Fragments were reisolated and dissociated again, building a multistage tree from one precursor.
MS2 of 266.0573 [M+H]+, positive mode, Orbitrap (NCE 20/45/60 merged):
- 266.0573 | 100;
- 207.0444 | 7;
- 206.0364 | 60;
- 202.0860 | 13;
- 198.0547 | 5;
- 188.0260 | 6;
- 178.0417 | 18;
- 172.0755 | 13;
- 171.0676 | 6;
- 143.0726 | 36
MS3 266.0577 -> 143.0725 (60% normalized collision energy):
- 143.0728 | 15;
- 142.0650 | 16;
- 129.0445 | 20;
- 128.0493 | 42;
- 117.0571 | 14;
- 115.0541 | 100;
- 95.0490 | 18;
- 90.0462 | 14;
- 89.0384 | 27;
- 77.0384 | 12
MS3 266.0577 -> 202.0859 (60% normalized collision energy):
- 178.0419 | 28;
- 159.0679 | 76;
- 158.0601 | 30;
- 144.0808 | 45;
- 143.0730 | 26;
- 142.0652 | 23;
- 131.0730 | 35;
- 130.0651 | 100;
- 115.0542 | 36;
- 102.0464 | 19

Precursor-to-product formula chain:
C13H13ClNO3+ -(C3H4ClO3)-> C10H9N+
C13H13ClNO3+ -(CHClO)-> C12H12NO2+
1. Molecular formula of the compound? C13H12ClNO3
2. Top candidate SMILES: COC(=O)C(O)c1c(C)nc2ccccc2c1Cl
